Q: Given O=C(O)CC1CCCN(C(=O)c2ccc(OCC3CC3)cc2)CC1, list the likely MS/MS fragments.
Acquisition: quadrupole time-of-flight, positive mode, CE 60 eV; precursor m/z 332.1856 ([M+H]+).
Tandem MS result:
MZ	Abundance	assignment
65.0383	4	C5H5+
93.0336	33	C6H5O+
95.0855	3	C7H11+
96.0809	9	C6H10N+
121.0287	100	C7H5O2+
140.1070	3	C8H14NO+
